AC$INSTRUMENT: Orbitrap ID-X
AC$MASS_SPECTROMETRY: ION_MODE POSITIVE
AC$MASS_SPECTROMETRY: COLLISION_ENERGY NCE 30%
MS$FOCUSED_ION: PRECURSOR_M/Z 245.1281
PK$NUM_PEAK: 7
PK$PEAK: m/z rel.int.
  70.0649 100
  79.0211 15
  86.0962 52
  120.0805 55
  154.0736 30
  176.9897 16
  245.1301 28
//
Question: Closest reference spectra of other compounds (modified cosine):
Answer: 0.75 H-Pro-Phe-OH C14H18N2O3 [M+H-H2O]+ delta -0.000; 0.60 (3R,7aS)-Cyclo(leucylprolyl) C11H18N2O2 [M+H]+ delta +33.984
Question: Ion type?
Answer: [M+H]+
Question: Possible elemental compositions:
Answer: C11H20ClF3 (+1.1 ppm), C14H16N2O2 (-1.5 ppm), C6H18ClFN6O (-2.6 ppm), C7H13FN8O (+4.9 ppm); 7 CHNOPSFCl formulas within 5 ppm
Question: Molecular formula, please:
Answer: C14H16N2O2
Question: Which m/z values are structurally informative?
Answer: 120.0805 = phenylalanine immonium, 70.0649 = pyrrolinium (proline/pyrrolidine immonium)
Question: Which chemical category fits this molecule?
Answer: Amino acids, peptides, and analogues
Question: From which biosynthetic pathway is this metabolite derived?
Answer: Amino acids and Peptides / Small peptides / Dipeptides
Question: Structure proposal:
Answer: O=C1NC(Cc2ccccc2)C(=O)N2CCCC12
Question: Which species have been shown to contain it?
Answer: Streptomyces xiamenensis, Vibrio anguillarum, Aspergillus fumigatus, among others
